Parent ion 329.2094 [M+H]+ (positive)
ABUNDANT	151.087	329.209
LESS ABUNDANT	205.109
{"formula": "C17H24N6O", "smiles": "CC(C)c1nn(C)cc1C(=O)N1CCCC(c2ccnc(N)n2)C1", "instrument": "Bruker timsTOF Pro 2", "collision_energy": "20 eV", "ccs": "178.0"}
